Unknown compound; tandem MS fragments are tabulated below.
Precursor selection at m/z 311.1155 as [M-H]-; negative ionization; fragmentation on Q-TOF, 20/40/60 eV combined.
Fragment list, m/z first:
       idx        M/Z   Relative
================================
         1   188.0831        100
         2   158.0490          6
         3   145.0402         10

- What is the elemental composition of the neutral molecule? C16H16N4O3
- What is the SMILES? CN(Cc1nc2ccccc2c(=O)[nH]1)C(=O)NCc1ccco1
